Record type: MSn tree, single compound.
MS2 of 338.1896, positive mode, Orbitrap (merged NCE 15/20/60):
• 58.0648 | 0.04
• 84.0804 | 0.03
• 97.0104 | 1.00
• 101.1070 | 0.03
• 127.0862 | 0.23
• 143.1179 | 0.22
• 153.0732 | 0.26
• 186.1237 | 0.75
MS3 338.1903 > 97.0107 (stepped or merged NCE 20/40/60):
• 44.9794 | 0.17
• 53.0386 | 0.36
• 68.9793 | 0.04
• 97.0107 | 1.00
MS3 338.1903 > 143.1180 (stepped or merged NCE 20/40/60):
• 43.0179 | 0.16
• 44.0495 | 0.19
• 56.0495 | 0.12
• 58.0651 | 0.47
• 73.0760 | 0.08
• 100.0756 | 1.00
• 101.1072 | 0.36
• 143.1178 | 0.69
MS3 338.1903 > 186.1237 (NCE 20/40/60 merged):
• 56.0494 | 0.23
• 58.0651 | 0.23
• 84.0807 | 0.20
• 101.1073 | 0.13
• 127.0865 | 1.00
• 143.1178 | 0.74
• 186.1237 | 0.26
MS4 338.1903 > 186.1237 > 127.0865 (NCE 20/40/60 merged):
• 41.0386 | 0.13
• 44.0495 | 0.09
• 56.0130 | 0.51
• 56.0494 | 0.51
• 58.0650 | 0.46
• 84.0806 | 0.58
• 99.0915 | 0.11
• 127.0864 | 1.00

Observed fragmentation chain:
C17H28N3O2S+ -(C12H23N3O2)-> C5H5S+
C17H28N3O2S+ -(C10H13NOS)-> C7H15N2O+
C17H28N3O2S+ -(C9H12S)-> C8H16N3O2+ -(C2H5NO)-> C6H11N2O+
adduct	[M+H]+
formula	C17H27N3O2S
smiles	c1ccc(C(CC(C)C)NC(=O)N2CCCN(C(C)=O)CC2)s1
